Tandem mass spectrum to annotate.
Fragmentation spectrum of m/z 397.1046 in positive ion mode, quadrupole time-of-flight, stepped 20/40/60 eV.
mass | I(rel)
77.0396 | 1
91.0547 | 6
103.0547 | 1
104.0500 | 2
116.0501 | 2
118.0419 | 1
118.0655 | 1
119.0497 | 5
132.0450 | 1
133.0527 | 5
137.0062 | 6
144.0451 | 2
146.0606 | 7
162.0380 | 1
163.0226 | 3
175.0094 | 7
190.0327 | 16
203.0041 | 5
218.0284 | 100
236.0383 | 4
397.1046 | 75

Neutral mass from [M+H]+: 397.1046 - 1.0073 = 396.0973 Da.
Elemental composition C21H20N2O2S2 (+1.8 ppm, RDBE 13), picked from 209 formulas within 10 ppm.
The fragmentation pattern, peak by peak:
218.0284 C11H8NO2S+, loss of C10H13NS
203.0041 C10H5NO2S+, loss of C11H16NS
190.0327 C10H8NOS+, loss of C11H13NOS
175.0094 C9H5NOS+, loss of C12H16NOS
91.0547 C7H7+, loss of C14H14N2O2S2
Give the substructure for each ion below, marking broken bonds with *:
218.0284 *C(=O)c1csc(-c2ccccc2OC)n1
203.0041 *Oc1ccccc1-c1nc(C(*)=O)cs1
190.0327 *c1csc(-c2ccccc2OC)n1
175.0094 *Oc1ccccc1-c1nc(*)cs1
Hence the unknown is COc1ccccc1-c1nc(C(=O)N2CC(C)CSc3ccccc32)cs1, corresponding to C21H20N2O2S2.
